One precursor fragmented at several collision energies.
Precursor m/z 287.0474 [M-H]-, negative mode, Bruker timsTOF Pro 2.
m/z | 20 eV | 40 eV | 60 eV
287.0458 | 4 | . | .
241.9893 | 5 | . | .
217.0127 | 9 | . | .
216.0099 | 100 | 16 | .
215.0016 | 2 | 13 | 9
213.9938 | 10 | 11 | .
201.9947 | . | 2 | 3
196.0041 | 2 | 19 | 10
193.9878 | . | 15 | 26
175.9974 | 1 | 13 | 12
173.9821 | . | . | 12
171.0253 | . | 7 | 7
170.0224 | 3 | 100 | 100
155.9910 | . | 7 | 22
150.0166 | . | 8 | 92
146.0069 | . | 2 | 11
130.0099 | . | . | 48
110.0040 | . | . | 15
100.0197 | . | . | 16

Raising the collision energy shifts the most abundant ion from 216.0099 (C9H5F3NS-) to 170.0224 (C8H3F3N-).
What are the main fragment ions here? 216.0099 C9H5F3NS-; 215.0016 C9H4F3NS-; 213.9938 C9H3F3NS-; 196.0041 C9H4F2NS-; 193.9878 C9H2F2NS-; 175.9974 C9H3FNS-; 173.9821 C9HFNS-; 170.0224 C8H3F3N-. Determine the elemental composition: C12H11F3N2OS. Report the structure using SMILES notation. N#Cc1ccc(SCC(=O)NCC)cc1C(F)(F)F.
